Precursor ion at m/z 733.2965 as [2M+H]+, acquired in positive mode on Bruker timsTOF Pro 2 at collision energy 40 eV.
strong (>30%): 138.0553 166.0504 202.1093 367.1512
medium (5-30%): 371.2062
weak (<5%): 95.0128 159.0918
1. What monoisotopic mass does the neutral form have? 366.1440
2. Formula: C18H18N6O3
3. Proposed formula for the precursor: C36H37N12O6+
4. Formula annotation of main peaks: 367.1512 C18H19N6O3+, 202.1093 C10H12N5+, 166.0504 C8H8NO3+
5. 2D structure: CC(NC(=O)c1ccco1)C(=O)Nc1cccc(-c2nnnn2C2CC2)c1
